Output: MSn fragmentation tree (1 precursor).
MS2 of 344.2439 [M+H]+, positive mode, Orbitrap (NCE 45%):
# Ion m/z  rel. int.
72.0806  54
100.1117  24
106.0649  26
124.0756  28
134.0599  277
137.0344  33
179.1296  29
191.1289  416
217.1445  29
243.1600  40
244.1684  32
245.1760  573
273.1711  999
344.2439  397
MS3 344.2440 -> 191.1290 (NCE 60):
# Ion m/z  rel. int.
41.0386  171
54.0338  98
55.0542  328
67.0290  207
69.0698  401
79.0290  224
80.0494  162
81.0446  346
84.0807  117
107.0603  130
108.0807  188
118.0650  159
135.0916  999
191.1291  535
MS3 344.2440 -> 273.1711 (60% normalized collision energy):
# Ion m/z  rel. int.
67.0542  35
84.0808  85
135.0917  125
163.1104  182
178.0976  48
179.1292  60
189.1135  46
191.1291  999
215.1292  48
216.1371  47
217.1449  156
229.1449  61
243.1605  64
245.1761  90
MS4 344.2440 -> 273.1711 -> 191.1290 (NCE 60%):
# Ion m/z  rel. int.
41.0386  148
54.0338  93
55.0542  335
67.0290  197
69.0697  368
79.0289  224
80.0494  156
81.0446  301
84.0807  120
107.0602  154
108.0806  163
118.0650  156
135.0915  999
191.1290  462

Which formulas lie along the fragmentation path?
C19H30N5O+ -(C9H15NO)-> C10H15N4+
C19H30N5O+ -(C4H9N)-> C15H21N4O+ -(C5H6O)-> C10H15N4+
Q: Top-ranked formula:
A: C19H29N5O
Q: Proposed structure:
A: O=C(C1CCN(c2cc(N3CCCCC3)ncn2)CC1)N1CCCC1
